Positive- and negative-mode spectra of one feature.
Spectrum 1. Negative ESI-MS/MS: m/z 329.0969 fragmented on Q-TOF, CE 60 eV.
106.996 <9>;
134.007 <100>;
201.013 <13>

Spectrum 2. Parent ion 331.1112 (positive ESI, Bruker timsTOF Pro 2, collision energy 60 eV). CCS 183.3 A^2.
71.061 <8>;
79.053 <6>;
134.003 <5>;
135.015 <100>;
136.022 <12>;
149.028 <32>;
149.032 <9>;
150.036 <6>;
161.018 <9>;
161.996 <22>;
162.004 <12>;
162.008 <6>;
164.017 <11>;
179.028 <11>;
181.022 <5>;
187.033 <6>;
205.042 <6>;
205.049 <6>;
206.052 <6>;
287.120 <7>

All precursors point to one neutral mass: 330.1042 from 329.0969 as [M-H]-; 330.1039 from 331.1112 as [M+H]+.
Chemical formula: C17H18N2O3S
Which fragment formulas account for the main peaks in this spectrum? from the [M-H]- precursor, 201.013 C10H5N2OS-; 134.007 C7H4NS-
Propose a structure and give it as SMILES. O=C(O)C1CC2CCCCC2N1C(=O)c1ccc2ncsc2c1
Assigned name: 1-(1,3-benzothiazole-6-carbonyl)-octahydro-1H-indole-2-carboxylic acid
